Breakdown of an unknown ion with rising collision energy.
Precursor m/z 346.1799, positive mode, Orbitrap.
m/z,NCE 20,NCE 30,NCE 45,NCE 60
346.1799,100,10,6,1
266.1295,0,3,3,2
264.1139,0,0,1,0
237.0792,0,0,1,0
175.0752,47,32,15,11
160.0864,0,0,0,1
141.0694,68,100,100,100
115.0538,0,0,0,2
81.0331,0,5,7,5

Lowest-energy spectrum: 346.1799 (C23H24NO2+) on top. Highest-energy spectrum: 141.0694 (C11H9+) on top.
1. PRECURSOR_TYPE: [M+H]+
2. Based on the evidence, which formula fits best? C23H23NO2
3. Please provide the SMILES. CN(Cc1cccc2ccccc12)C(=O)c1ccc2c(c1)CC(C)(C)O2
